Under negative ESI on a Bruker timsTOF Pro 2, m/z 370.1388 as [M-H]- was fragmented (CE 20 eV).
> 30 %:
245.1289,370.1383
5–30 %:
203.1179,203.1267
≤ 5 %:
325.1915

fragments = 245.1289 C14H17N2O2-; 203.1179 C12H15N2O-
formula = C17H20F3N3O3
rdbe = 8
groups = amide; benzene ring; piperidine; trifluoromethyl
smiles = O=C(CC(=O)N1CCC(NC(=O)c2ccccc2)CC1)NCC(F)(F)F
